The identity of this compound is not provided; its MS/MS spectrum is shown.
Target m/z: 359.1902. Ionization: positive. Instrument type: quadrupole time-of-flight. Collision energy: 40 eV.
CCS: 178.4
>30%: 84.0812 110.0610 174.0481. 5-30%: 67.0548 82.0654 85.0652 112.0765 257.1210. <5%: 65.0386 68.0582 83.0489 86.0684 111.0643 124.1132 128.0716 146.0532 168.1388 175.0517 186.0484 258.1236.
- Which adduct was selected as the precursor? [M+H]+
- Composition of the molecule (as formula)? C16H24F2N4O3
- Deduced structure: O=C(Nc1cnn(CC(F)F)c1)N1CCC(OCC2CCCO2)CC1
